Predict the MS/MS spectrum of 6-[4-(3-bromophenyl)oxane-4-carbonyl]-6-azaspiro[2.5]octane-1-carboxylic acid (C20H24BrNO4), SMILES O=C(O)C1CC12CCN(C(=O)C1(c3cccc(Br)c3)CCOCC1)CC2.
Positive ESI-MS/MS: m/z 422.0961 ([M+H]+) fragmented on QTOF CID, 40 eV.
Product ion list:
#peak_mz	Rel. Int.	Ion
116.0629	0.24
130.0785	0.65	C10H10+
138.0908	0.23	C8H12NO+
142.0787	0.78	C11H10+
168.9657	0.56	C7H6Br+
182.9812	0.27	C8H8Br+
184.9792	0.35
194.9804	0.30	C9H8Br+
208.9973	0.37	C10H10Br+
220.9979	0.29	C11H10Br+
239.0080	1.00	C11H12BrO+
Ion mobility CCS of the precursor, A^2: 188.2
